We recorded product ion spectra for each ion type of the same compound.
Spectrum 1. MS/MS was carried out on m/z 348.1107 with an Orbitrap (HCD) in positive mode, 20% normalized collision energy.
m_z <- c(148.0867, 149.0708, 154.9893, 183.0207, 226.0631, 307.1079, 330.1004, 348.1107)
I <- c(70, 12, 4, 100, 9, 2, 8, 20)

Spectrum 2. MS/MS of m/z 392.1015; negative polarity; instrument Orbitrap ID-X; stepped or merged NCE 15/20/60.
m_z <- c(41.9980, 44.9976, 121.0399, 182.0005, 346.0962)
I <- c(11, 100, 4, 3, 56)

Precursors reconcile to 347.1034 from 348.1107 as [M+H]+, 347.1033 from 392.1015 as [M+HCOO]-.
Formula: C17H18ClN3O3
Fragments: from the [M+H]+ precursor, 330.1004 C17H17ClN3O2+; 226.0631 C11H13ClNO2+; 183.0207 C9H8ClO2+; 149.0708 C8H9N2O+; 148.0867 C8H10N3+
Smiles: CCOc1ccc(C(=O)NCCNC(=O)c2ccccn2)cc1Cl
